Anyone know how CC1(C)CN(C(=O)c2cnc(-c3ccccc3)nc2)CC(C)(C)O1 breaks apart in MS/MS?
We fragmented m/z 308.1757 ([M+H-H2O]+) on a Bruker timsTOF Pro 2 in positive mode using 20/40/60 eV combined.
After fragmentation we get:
large, 30-100%: 128.0495, 155.0605, 183.0560, 308.1770
medium, 5-30%: 104.0506
small, 0-5%: 77.0405
